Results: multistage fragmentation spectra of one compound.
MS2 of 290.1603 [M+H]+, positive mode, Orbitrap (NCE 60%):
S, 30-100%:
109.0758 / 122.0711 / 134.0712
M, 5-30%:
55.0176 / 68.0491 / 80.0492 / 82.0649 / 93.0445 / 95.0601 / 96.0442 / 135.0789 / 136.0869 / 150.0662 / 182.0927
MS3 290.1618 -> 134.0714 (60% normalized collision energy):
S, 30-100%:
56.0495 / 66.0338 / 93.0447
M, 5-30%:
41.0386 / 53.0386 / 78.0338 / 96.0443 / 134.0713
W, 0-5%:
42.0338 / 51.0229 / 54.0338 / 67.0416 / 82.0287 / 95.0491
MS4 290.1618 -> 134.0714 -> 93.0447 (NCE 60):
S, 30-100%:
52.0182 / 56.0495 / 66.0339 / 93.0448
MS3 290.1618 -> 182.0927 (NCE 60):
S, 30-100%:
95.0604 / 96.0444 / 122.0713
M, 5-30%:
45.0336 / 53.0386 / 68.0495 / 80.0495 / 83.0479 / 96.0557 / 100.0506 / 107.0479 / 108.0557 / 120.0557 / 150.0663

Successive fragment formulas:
C14H20N5O2+ -(C7H12N2O2)-> C7H8N3+ -(C2H3N)-> C5H5N2+
C14H20N5O2+ -(C6H8N2)-> C8H12N3O2+
{"formula": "C14H19N5O2", "smiles": "COC(=O)C1CCc2nnc(Cn3nc(C)cc3C)n2C1"}
